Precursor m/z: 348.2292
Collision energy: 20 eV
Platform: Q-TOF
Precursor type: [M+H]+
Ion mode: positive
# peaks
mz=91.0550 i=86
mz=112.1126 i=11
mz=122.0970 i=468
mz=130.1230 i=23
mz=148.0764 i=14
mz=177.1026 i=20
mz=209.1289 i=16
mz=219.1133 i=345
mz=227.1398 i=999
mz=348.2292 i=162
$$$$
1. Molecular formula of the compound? C19H29N3O3
2. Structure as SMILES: CC1CN(C(=O)CCNC(=O)N(C)Cc2ccccc2)CC(C)(C)O1
